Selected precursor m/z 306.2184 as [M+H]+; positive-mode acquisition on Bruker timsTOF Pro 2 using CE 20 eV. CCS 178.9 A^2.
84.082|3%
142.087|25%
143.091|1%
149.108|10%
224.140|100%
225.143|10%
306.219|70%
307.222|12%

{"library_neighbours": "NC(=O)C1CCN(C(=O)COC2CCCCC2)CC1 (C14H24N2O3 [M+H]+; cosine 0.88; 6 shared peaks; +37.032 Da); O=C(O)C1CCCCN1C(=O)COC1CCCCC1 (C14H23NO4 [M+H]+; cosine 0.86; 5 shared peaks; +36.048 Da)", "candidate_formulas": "C10H27N9S (+0.4 ppm), C17H27N3O2 (+2.6 ppm), C15H32NO3P (-2.8 ppm), C12H28ClN7 (+5.4 ppm), C14H31N3O2S (-8.4 ppm); 9 CHNOPSFCl formulas within 10 ppm", "formula": "C17H27N3O2", "fragments": "224.140 C11H18N3O2+; 149.108 C9H13N2+; 142.087 C7H12NO2+", "smiles": "Cn1nccc1C1CCCCN1C(=O)COC1CCCCC1", "name": "2-(cyclohexyloxy)-1-[2-(1-methyl-1H-pyrazol-5-yl)piperidin-1-yl]ethan-1-one"}
